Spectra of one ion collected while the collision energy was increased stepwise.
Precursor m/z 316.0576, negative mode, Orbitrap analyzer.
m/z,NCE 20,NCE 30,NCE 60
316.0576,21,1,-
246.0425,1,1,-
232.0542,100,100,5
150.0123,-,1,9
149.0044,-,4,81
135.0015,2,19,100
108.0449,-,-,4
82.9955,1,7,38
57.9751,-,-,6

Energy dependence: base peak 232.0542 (C11H10N3OS-) at low CE -> 135.0015 (C6H3N2S-) at high CE.
Q: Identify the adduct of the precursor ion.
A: [M-H]-
Q: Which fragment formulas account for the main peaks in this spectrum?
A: 232.0542 C11H10N3OS-, 149.0044 C6H3N3S-, 135.0015 C6H3N2S-, 82.9955 C4H3S-
Q: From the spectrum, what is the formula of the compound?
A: C15H15N3OS2
Q: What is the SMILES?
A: OC(CNc1nc2cnccc2s1)(c1cccs1)C1CC1
